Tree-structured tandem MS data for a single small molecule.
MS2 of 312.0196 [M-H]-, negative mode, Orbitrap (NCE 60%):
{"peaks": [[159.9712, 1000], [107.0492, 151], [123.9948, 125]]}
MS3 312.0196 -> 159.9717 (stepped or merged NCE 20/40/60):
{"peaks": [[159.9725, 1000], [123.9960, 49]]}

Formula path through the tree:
C14H12Cl2NO3- -(C8H8O3)-> C6H4Cl2N-
{"formula": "C14H13Cl2NO3", "smiles": "O=C(O)C1CC=CCC1C(=O)Nc1cc(Cl)ccc1Cl"}
